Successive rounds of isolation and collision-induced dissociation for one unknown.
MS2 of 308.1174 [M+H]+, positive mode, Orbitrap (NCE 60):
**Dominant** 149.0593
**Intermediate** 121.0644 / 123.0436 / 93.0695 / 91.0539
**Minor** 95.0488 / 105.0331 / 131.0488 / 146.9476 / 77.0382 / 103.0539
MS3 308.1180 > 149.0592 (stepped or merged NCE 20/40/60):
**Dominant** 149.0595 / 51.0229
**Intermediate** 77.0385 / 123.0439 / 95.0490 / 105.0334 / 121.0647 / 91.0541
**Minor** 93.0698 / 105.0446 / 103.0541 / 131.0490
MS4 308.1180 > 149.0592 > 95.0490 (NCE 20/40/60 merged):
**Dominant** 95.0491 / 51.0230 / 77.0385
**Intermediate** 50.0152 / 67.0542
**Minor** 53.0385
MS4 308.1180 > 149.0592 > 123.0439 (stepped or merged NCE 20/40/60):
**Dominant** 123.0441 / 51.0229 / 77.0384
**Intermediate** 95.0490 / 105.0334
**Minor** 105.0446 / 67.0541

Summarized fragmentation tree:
C13H18N5O2S+ -(C4H9N5S)-> C9H9O2+ -(C3H2O)-> C6H7O+
C13H18N5O2S+ -(C4H9N5S)-> C9H9O2+ -(C2H2)-> C7H7O2+
Which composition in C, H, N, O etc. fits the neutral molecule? C13H17N5O2S
Structure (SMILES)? C(CNCc1ccc2c(c1)OCCO2)Sc1nnnn1C
